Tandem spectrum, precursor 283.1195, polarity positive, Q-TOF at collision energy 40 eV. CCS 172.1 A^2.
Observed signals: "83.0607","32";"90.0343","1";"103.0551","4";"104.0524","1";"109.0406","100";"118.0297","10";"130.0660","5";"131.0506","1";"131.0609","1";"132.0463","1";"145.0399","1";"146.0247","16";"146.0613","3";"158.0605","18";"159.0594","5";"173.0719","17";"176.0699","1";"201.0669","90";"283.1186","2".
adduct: [M+H]+
neutral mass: 282.1117
precursor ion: C15H15N4O2+
fragments: 201.0669 C11H9N2O2+; 173.0719 C10H9N2O+; 158.0605 C10H8NO+; 109.0406 C5H5N2O+; 83.0607 C4H7N2+
formula: C15H14N4O2
rdbe: 11
groups: amide, benzene ring, pyrazole
smiles: c1(-c2cccc(NC(=O)c3ccnn3C)c2)ncc(C)o1
